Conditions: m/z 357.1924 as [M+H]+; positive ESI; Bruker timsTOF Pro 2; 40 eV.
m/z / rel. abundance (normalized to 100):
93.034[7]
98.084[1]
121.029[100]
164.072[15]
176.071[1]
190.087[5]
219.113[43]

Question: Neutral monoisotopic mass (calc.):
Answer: 356.1848
Question: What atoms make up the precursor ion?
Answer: C19H25N4O3+
Question: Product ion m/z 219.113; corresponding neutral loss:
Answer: C7H10N2O
Question: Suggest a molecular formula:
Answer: C19H24N4O3
Question: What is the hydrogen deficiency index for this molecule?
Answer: 10
Question: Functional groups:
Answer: amide, phenol, tertiary amine, benzene ring, piperazine
Question: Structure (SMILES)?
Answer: O=C(c1cccc(O)c1)N1CCN(Cc2nc(C3CCCC3)no2)CC1
